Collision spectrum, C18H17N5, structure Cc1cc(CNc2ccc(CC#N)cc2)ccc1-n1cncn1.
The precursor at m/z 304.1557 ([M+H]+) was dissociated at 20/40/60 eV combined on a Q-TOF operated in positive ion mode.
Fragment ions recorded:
{304.156, 1.00} (C18H18N5+), {277.145, 0.43} (C17H17N4+),
{173.095, 0.46} (C10H11N3+), {172.088, 0.37} (C10H10N3+),
{145.077, 0.59} (C9H9N2+), {131.061, 0.73} (C8H7N2+),
{130.066, 0.03} (C9H8N+), {118.066, 0.23} (C8H8N+),
{117.058, 0.05} (C8H7N+), {104.063, 0.03} (C8H8+),
{104.050, 0.04} (C7H6N+), {91.055, 0.09} (C7H7+)
CCS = 167.6
